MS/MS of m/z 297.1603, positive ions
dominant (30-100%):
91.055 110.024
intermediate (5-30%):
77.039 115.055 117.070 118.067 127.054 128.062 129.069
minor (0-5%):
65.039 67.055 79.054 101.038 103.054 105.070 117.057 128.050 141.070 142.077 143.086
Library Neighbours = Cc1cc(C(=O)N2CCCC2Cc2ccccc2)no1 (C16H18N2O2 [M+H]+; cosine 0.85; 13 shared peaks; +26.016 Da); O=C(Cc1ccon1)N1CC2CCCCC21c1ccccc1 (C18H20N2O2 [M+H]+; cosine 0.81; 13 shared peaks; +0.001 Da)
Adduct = [M+H]+
Candidate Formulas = C12H26Cl2N4 (-1.4 ppm), C18H20N2O2 (+1.8 ppm), C10H24N4O4S (+4.0 ppm); 24 CHNOPSFCl formulas within 10 ppm
Formula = C18H20N2O2
Precursor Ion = C18H21N2O2+
Fragments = 129.069 C10H9+, 128.062 C10H8+, 127.054 C10H7+, 117.070 C9H9+, 115.055 C9H7+, 110.024 C5H4NO2+, 91.055 C7H7+, 77.039 C6H5+
Smiles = Cc1cc(C(=O)N2CC(c3ccccc3)C3CCCC32)no1
Instrument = Bruker timsTOF Pro 2
Collision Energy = 60 eV
Ccs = 169.8
